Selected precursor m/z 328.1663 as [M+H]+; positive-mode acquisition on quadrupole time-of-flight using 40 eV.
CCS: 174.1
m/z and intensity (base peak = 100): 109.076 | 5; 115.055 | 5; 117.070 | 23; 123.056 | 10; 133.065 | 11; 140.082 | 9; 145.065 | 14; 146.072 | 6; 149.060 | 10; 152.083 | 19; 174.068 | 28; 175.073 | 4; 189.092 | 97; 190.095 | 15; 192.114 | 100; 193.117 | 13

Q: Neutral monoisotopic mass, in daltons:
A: 327.1583
Q: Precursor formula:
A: C18H22N3O3+
Q: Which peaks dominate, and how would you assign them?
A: 192.114 C10H14N3O+, 189.092 C12H13O2+, 174.068 C9H8N3O+, 152.083 C7H10N3O+, 117.070 C9H9+
Q: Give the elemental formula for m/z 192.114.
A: C10H14N3O+
Q: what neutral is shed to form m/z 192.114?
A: C8H8O2
Q: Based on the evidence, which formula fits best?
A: C18H21N3O3
Q: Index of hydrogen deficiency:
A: 10
Q: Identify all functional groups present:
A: methoxy; aniline nitrogen; benzene ring; pyrrolidine; pyrimidine
Q: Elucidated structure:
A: COc1cc(C)nc(N2CCCC2c2ccc3c(c2)OCCO3)n1
Q: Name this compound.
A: 2-[2-(2,3-dihydro-1,4-benzodioxin-6-yl)pyrrolidin-1-yl]-4-methoxy-6-methylpyrimidine
